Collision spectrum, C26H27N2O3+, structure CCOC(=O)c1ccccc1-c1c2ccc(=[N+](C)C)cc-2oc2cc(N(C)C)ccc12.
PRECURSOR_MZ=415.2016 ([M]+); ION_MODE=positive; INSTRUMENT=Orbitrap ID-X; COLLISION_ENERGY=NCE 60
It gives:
- large (over 30%): 387.1712; 119.0853; 371.1394
- medium (5 to 30%): 343.1202; 91.0540; 107.0852
- small (up to 5%): 372.1477; 344.1284
